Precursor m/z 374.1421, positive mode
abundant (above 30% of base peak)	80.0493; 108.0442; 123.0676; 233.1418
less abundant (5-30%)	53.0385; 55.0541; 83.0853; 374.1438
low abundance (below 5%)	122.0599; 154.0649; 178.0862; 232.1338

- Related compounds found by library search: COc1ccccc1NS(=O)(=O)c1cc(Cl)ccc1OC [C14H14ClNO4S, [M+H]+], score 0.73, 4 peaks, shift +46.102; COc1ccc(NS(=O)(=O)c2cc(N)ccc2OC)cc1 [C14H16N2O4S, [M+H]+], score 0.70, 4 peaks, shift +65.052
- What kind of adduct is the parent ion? [M+H]+
- Enter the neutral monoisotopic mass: 373.1348
- Possible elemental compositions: C20H23NO4S (+0.1 ppm), C12H27N3O6S2 (+1.9 ppm), C11H22F3N7S2 (+4.8 ppm); 46 CHNOPSFCl formulas within 5 ppm
- Top-ranked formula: C20H23NO4S
- Key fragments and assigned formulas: 233.1418 C14H19NO2+; 123.0676 C7H9NO+; 83.0853 C6H11+; 55.0541 C4H7+; 53.0385 C4H5+
- Deduced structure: COc1ccc(N(C(=O)C2CCCCC2)S(=O)(=O)c2ccccc2)cc1
- Instrument: Orbitrap ID-X, MSn scans merged into one pseudo-MS2
- CE: merged NCE 20/30/40/60
